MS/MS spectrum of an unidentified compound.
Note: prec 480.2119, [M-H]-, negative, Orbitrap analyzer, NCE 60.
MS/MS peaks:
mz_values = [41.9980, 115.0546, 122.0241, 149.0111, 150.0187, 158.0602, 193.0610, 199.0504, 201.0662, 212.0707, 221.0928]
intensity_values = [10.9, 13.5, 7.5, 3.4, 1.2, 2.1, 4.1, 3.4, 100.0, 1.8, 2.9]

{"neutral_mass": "481.2213", "precursor_ion": "C26H30N3O6-", "fragments": "201.0662 C11H9N2O2-, 199.0504 C11H7N2O2-, 193.0610 C9H9N2O3-, 149.0111 C7H3NO3-, 122.0241 C6H4NO2-, 115.0546 C9H7-, 41.9980 CNO-", "diagnostic_ions": "41.9980 = cyanate", "formula": "C26H31N3O6", "rdbe": "13", "class": "Organic acids and derivatives > Carboxylic acids and derivatives > Amino acids, peptides, and analogues", "groups": "amide, carbamate, benzene ring", "smiles": "C(=O)(Nc1ccc2c(c1)OCCO2)C(C)NC(=O)C1Cc2ccccc2CN1C(=O)OC(C)(C)C"}
